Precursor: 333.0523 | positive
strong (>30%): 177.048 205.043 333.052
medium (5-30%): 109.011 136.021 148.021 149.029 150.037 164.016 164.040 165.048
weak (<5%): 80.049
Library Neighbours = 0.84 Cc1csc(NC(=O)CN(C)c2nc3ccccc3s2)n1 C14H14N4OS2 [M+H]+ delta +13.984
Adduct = [M+H]+
Formula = C16H13FN2OS2
Groups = amide, thioether, benzene ring, thiazole, aryl fluoride
Smiles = Cc1nc2cc(NC(=O)CSc3ccc(F)cc3)ccc2s1
Instrument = Orbitrap ID-X, MSn scans merged into one pseudo-MS2
Collision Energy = merged NCE 20/40/45/60
